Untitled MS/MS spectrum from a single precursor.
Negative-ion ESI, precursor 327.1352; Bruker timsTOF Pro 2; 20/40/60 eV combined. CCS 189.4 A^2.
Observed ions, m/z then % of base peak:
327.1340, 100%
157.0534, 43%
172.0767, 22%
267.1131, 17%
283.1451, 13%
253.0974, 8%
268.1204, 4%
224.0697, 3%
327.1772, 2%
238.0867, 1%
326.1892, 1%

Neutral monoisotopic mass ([M-H]-): 327.1352 + 1.0073 = 328.1425 Da
Even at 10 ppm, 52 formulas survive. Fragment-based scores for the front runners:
C18H20N2O4 +0.5 ppm, 99%
C10H24N4O6S +2.5 ppm, 99%
C13H21ClN6O2 +3.1 ppm, 99%
Tied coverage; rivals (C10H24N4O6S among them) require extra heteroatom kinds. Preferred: C18H20N2O4, +0.5 ppm, RDBE 10.
What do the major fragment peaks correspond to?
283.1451 C17H19N2O2-, loss of carbon dioxide (CO2)
268.1204 C16H16N2O2-, loss of C2H3O2
267.1131 C16H15N2O2-, loss of C2H4O2
253.0974 C15H13N2O2-, loss of C3H6O2 (methyl acetate or propionic acid)
172.0767 C11H10NO-, loss of C7H9NO3
157.0534 C10H7NO-, loss of C8H12NO3
Substructures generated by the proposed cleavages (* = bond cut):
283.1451 *C1CCN(C(=O)c2cc3cc(OC)ccc3nc2C)CC1
172.0767 *c1cc2cc(OC)ccc2nc1C
The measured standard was 1-(6-methoxy-2-methylquinoline-3-carbonyl)piperidine-4-carboxylic acid (C18H20N2O4), SMILES C(=O)(O)C1CCN(C(=O)c2cc3cc(OC)ccc3nc2C)CC1.
